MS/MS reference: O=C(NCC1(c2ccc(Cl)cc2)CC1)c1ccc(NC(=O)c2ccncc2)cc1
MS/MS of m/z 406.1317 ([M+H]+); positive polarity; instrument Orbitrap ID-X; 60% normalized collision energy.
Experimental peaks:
{225.0661  4 [C13H9N2O2+] | 137.0151  9 [C8H6Cl+] | 130.0775  11 [C10H10+] | 129.0697  5 [C10H9+] | 125.0151  5 [C7H6Cl+] | 121.0282  100 | 111.0438  10 | 106.0285  52 [C6H4NO+] | 105.0445  4 [C6H5N2+] | 96.0442  3 [C5H6NO+] | 78.0336  17 [C5H4N+] | 65.0384  5}
